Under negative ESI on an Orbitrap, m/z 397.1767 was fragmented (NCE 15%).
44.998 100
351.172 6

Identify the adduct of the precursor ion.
[M+HCOO]-
Empirical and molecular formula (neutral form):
C21H24N2O3
Peak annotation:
351.172 C21H23N2O3-
RDB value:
11
Structure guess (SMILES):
c1cccc(CCC(=O)NCC2CC(=O)N(c3ccc(OC)cc3)C2)c1
